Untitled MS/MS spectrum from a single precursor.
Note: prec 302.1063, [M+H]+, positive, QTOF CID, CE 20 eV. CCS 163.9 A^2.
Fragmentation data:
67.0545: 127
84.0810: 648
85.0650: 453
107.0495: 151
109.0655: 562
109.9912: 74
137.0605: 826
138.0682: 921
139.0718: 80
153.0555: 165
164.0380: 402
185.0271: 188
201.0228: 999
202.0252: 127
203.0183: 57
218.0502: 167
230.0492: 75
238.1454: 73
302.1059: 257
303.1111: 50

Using [M+H]+, the arithmetic 302.1063 - 1.0073 gives 301.0990 Da for M.
Formula: C13H19NO5S, +2.1 ppm, RDBE 5 (one of 36 candidates at 10 ppm).
Identify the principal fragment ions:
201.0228 C8H9O4S+, loss of C5H11NO
138.0682 C8H10O2+, loss of C5H10NO3S
137.0605 C8H9O2+, loss of C5H11NO3S
109.0655 C7H9O+, loss of C6H11NO4S
84.0810 C5H10N+, loss of C8H10O5S
The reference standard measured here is 2,5-dimethoxy-N-[(oxolan-2-yl)methyl]benzene-1-sulfonamide, C13H19NO5S, COc1ccc(OC)c(S(=O)(=O)NCC2CCCO2)c1.
Stereochemical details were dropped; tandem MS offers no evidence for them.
